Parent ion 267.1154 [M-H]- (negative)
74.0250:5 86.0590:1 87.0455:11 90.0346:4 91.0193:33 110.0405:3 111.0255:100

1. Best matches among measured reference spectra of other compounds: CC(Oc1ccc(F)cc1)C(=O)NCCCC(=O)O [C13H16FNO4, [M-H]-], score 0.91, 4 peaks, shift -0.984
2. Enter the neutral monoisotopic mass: 268.1223
3. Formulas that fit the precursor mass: C13H17FN2O3 (+1.3 ppm), C8H21ClN6S (-3.8 ppm), C12H22ClFO3 (-5.5 ppm), C16H16N2O2 (+5.6 ppm); 20 CHNOPSFCl formulas within 10 ppm
4. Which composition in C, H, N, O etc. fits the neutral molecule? C13H17FN2O3
5. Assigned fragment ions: 111.0255 C6H4FO-, 91.0193 C6H3O-, 74.0250 C2H4NO2-
6. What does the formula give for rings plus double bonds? 6
7. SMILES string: O=C(N)C(C)(C)CNC(=O)COc1cccc(F)c1
8. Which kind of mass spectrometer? Bruker timsTOF Pro 2
9. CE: 60 eV
10. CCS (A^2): 161.8
